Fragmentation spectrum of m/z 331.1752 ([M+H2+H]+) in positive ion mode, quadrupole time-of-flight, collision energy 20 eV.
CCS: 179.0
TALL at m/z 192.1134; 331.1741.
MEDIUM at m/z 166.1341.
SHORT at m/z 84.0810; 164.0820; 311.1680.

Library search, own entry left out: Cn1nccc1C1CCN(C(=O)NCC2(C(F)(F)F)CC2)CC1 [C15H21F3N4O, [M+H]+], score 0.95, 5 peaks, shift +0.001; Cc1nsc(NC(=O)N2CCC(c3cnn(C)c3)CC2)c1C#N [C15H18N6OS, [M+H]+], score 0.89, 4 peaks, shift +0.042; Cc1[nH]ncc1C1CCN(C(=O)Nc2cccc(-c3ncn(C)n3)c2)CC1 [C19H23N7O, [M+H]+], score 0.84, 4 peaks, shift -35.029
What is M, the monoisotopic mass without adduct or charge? 328.1535
Give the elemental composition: C17H20N4O3
PRECURSOR_FORMULA: C17H23N4O3+
For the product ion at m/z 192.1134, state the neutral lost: C7H9NO2
Best-matching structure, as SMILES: COc1ccnc(N2CCN(C(=O)c3ccn(C)c(=O)c3)CC2)c1
Any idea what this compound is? 4-[4-(4-methoxypyridin-2-yl)piperazine-1-carbonyl]-1-methyl-1,2-dihydropyridin-2-one
